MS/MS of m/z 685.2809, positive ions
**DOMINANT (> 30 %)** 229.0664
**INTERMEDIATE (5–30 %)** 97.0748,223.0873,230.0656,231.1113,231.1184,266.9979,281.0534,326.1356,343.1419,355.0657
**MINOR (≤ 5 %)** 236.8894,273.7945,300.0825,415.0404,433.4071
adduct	[2M+H]+
formula	C19H19FN2O3
fragments	229.0664 C14H10FO2+; 97.0748 C5H9N2+
smiles	O=C1CCN(C(=O)c2cccc(COc3cccc(F)c3)c2)CCN1
name	1-{3-[(3-fluorophenoxy)methyl]benzoyl}-1,4-diazepan-5-one
instrument	Bruker timsTOF Pro 2
collision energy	40 eV
ccs	239.8
